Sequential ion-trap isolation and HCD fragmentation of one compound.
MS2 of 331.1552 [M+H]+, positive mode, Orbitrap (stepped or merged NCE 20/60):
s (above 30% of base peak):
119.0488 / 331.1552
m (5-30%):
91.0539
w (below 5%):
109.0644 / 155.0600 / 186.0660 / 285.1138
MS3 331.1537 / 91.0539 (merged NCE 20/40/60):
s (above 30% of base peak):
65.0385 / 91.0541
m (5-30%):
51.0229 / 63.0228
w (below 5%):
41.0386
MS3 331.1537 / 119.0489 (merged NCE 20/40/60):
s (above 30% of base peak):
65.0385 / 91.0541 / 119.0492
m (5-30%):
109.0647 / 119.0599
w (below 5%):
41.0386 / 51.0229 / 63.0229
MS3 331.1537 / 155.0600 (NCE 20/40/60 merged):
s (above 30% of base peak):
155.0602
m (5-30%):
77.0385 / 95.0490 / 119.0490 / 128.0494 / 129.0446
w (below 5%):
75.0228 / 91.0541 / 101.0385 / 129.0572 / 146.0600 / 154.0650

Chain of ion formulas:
C20H19N4O+, minus C13H12N4O gives C7H7+
C20H19N4O+, minus C12H12N4 gives C8H7O+
{"formula": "C20H18N4O", "smiles": "CCn1nc(NC(=O)c2ccc(C)cc2)c2cc3ccccc3nc21"}
